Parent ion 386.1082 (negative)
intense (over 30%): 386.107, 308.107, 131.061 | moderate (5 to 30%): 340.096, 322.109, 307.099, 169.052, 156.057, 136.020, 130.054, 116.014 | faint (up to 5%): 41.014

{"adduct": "[M-H]-", "neutral_mass": "387.1165", "candidate_formulas": "C18H18FN5O2S (-2.7 ppm), C16H12F3N9 (-3.4 ppm), C20H21NO5S (+3.7 ppm), C14H21ClF3N3O4 (-4.6 ppm); 64 CHNOPSFCl formulas within 5 ppm", "formula": "C18H18FN5O2S", "fragments": "308.107 C17H13FN4O-, 169.052 C9H5N4-, 156.057 C9H6N3-", "smiles": "COc1cc(F)ccc1-c1ncnc(Nc2cccc(CS(C)(=N)=O)c2)n1", "name": "Atuveciclib", "instrument": "Orbitrap ID-X, MSn scans merged into one pseudo-MS2", "collision_energy": "NCE 20/30/40/60 merged"}
